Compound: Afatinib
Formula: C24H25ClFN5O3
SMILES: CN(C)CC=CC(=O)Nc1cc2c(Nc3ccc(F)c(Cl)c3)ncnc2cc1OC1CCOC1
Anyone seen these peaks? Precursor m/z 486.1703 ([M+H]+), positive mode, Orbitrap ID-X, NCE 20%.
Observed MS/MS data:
486.170   100 <C24H26ClFN5O3+>; 416.128   4 <C20H20ClFN5O2+>; 371.070   7; 305.060   4; 134.104   6; 133.101   13; 112.075   17 <C6H10NO+>
